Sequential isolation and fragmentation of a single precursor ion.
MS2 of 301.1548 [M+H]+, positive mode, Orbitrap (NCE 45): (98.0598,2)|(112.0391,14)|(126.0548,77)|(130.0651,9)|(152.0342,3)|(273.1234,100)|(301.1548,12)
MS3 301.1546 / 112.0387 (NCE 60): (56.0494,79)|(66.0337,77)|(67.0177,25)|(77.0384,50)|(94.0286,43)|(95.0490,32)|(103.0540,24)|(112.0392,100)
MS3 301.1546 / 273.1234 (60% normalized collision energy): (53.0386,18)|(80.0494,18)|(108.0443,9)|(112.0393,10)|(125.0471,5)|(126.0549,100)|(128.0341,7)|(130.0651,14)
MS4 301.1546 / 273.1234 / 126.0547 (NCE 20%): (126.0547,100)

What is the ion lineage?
C17H21N2O3+, minus C2H4 gives C15H17N2O3+, minus C9H9NO gives C6H8NO2+
Elemental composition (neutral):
C17H20N2O3
Elucidated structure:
CCOc1cn(C)c(C(=O)Nc2ccccc2CC)cc1=O
